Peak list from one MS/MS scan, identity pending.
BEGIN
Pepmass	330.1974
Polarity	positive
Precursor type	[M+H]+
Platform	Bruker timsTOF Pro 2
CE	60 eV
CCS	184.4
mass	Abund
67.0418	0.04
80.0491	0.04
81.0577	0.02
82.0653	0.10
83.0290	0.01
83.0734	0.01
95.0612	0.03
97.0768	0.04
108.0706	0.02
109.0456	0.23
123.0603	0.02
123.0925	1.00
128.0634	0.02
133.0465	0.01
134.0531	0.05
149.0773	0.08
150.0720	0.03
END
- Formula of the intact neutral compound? C19H24FN3O
- Substructure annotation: amide, benzene ring, pyrazole, aryl fluoride
- Structure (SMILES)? Cc1n[nH]c(C)c1C(C)CC(=O)N1CCc2cc(F)ccc2C1C
